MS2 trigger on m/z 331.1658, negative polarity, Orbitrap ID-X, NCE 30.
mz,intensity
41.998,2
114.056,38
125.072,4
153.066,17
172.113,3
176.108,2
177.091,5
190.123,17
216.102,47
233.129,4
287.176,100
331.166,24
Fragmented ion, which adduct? [M-H]-
Monoisotopic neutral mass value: 332.1736
Empirical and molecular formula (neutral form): C18H24N2O4
Precursor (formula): C18H23N2O4-
Major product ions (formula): 287.176 C17H23N2O2-, 216.102 C13H14NO2-, 114.056 C5H8NO2-
Double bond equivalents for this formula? 8
Report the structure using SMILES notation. CC(C)(C)c1ccc(C(=O)NCC(=O)NC(C(=O)O)C2CC2)cc1
